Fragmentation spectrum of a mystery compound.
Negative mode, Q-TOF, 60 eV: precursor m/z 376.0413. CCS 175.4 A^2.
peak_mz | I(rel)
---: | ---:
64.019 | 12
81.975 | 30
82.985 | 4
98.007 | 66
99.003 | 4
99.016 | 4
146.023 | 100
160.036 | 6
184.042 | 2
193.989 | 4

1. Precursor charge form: [M-H]-
2. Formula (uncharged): C14H14F3N3O2S2
3. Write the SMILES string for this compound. Cc1cnc(C(NS(=O)(=O)c2ccc(C(F)(F)F)nc2)C2CC2)s1
